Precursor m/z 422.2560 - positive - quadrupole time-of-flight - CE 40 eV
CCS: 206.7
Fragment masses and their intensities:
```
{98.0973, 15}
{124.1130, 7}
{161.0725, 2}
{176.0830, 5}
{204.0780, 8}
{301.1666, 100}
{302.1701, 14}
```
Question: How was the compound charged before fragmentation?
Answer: [M+H]+
Question: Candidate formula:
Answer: C24H31N5O2
Question: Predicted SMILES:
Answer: CC(C(=O)Nc1ccc2[nH]c(=O)[nH]c2c1)N1CCC(CN(C)Cc2ccccc2)CC1
